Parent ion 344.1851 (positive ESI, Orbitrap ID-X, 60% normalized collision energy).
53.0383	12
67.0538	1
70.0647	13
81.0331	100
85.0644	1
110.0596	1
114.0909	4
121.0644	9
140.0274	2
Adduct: [M+H]+
Formula: C20H25NO4
Precursor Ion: C20H26NO4+
Diagnostic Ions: 121.0644 = methoxybenzyl
Smiles: COc1ccc(CCC(=O)N(Cc2ccco2)C2CCOCC2)cc1
